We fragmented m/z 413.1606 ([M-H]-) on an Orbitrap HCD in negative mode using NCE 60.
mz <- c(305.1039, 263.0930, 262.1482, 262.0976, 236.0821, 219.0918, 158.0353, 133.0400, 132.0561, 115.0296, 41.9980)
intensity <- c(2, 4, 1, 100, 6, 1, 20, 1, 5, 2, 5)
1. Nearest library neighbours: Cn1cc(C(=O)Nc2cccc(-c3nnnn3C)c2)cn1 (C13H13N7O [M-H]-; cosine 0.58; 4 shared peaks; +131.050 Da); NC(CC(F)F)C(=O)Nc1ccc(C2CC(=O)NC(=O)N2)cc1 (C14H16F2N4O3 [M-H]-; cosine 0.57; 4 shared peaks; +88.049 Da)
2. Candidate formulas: C17H19FN10O2 (+0.6 ppm), C18H33Cl2FN2OS (+1.0 ppm), C22H24F2N4S (-2.7 ppm), C24H22N4O3 (-3.2 ppm); 73 CHNOPSFCl formulas within 5 ppm
3. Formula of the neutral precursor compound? C24H22N4O3
4. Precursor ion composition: C24H21N4O3-
5. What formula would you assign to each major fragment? 262.0976 C16H12N3O-; 236.0821 C14H10N3O-; 158.0353 C8H4N3O-
6. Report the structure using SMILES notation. CC(NC(=O)OCc1ccccc1)c1ccc(C(=O)Nc2ccnc3[nH]ccc23)cc1
